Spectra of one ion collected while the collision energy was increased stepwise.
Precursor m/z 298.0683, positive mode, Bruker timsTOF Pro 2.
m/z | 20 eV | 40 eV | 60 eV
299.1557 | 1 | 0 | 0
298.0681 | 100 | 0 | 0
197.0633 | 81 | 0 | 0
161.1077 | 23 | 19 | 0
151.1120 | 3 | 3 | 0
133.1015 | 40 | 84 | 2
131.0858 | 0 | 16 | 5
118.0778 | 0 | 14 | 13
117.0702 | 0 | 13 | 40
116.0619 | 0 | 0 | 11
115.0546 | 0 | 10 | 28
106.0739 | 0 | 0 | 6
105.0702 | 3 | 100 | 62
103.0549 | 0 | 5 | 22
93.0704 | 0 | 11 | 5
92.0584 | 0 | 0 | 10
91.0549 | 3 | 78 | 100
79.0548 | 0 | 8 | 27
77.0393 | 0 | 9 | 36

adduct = [M+H]+
formula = C12H15N3O2S2
smiles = CC(C)(C)c1ccc(S(=O)(=O)Nc2nncs2)cc1
name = 4-tert-butyl-N-(1,3,4-thiadiazol-2-yl)benzene-1-sulfonamide
